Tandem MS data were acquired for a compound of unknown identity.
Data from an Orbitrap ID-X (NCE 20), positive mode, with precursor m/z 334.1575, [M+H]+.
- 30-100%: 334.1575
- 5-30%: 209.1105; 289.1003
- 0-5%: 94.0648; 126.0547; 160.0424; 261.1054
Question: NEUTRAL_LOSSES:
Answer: C2H7N (dimethylamine or ethylamine) to 289.1003
Question: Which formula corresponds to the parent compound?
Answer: C17H23N3O2S
Question: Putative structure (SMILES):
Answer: CCCCN1C(=O)C(CC(=O)NCC)SC1=Nc1ccccc1
